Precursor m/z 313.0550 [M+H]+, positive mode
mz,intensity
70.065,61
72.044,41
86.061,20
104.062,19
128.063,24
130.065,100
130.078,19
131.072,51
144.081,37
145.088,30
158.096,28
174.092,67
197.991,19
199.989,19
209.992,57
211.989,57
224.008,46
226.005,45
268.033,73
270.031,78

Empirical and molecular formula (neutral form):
C13H17BrN2O2
Identify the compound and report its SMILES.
O=C(N)C(C)N1CCOC(c2ccccc2Br)C1
MS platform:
Bruker timsTOF Pro 2
Which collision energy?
40 eV
Collision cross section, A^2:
161.9
